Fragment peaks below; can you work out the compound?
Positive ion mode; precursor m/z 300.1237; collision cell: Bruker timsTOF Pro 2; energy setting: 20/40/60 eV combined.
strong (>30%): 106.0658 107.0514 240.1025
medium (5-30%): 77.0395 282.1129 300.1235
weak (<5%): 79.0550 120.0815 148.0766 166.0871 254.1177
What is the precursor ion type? [M+H]+. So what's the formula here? C17H17NO4. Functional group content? carboxylic acid, amide, phenol, benzene ring. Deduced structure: c1cc(O)ccc1CC(=O)Nc1ccc(CCC(=O)O)cc1.
